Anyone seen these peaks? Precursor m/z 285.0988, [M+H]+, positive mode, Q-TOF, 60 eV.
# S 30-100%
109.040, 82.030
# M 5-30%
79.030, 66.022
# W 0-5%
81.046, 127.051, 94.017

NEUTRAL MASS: 284.0909
PRECURSOR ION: C14H13N4O3+
FRAGMENTS: 109.040 C5H5N2O+, 79.030 C4H3N2+, 66.022 C3H2N2+
FORMULA: C14H12N4O3
RDBE: 11
GROUPS: methoxy, benzene ring
SMILES: COc1cncc(-c2nc(-c3ccccc3OC)no2)n1
